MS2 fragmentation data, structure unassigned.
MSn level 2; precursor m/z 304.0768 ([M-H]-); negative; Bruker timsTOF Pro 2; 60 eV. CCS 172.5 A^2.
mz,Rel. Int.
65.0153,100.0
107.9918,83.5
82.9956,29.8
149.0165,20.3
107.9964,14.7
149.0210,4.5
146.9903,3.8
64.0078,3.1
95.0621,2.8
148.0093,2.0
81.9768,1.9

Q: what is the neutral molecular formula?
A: C14H15N3O3S
Q: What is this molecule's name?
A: 3-{N-cyclopropyl-1-[5-(thiophen-2-yl)-1H-pyrazol-3-yl]formamido}propanoic acid
Q: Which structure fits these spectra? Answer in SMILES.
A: O=C(O)CCN(C(=O)c1cc(-c2cccs2)[nH]n1)C1CC1
